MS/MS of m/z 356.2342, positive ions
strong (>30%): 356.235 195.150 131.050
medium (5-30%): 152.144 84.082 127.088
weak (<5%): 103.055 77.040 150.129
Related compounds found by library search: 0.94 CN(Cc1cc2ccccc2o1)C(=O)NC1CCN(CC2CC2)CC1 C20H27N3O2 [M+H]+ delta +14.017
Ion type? [M+H]+
Exact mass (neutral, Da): 355.2260
Possible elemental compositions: C21H29N3O2 (+2.7 ppm), C11H27F2N9O2 (+3.8 ppm), C18H30F5N (-8.2 ppm); 30 CHNOPSFCl formulas within 10 ppm
Neutral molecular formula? C21H29N3O2
Molecular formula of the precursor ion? C21H30N3O2+
Which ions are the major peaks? 195.150 C11H19N2O+, 152.144 C10H18N+, 131.050 C9H7O+
Identify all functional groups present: tertiary amine, urea, benzene ring, piperidine, furan
Name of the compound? 3-[(1-benzofuran-2-yl)methyl]-1-(1-cyclopentylpiperidin-4-yl)-3-methylurea
Give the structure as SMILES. C1CCCC1N1CCC(NC(=O)N(C)Cc2cc3ccccc3o2)CC1
MS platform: Bruker timsTOF Pro 2
Which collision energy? 20/40/60 eV combined
CCS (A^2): 187.9
